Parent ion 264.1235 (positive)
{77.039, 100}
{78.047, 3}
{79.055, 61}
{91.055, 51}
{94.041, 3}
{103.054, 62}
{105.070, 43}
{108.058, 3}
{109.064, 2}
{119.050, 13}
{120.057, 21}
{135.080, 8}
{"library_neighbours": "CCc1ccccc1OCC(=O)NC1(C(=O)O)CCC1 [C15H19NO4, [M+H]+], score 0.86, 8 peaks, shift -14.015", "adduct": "[M+H]+", "neutral_mass": "263.1158", "formula": "C14H17NO4", "fragments": "135.080 C9H11O+; 120.057 C8H8O+; 119.050 C8H7O+; 105.070 C8H9+; 103.054 C8H7+; 91.055 C7H7+; 79.055 C6H7+; 77.039 C6H5+", "diagnostic_ions": "91.055 = benzyl/tropylium, 77.039 = phenyl", "smiles": "c1(OC)ccc(CCNC(=O)C2CC2C(=O)O)cc1", "instrument": "Bruker timsTOF Pro 2", "collision_energy": "60 eV", "ccs": "157.8"}
